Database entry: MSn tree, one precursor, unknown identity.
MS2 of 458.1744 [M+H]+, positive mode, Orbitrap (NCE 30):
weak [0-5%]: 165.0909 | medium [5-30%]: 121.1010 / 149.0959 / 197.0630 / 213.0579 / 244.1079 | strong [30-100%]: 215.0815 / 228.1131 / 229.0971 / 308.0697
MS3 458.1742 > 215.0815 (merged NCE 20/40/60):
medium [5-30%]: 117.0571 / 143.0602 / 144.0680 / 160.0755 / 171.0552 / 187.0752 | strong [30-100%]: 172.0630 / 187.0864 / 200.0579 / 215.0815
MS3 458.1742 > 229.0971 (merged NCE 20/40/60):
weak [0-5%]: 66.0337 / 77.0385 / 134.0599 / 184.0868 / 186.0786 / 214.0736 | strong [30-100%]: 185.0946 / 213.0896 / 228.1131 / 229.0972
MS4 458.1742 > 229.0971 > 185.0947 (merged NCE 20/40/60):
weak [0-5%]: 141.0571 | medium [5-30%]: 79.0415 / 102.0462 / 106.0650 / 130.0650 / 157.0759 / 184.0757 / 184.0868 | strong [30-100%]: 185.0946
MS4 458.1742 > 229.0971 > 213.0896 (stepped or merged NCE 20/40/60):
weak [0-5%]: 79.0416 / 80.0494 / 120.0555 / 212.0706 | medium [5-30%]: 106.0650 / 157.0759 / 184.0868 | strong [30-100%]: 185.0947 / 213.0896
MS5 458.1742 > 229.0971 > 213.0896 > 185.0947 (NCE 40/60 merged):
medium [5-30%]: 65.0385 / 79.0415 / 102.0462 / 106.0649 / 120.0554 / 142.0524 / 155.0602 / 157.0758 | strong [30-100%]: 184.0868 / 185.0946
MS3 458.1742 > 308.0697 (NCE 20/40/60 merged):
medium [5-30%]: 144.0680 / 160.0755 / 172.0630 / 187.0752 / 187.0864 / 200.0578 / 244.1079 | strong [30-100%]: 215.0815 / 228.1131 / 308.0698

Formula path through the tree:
C23H28N3O5S+ -(C11H17NO3S)-> C12H11N2O2+
C23H28N3O5S+ -(C10H15NO3S)-> C13H13N2O2+ -(N2O)-> C13H13O+
C23H28N3O5S+ -(C10H14O)-> C13H14N3O4S+
Question: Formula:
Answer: C23H27N3O5S
Question: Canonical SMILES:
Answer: COc1ccc(-c2ccc(=O)n(CCNS(=O)(=O)c3cc(C)c(OC)c(C)c3C)n2)cc1
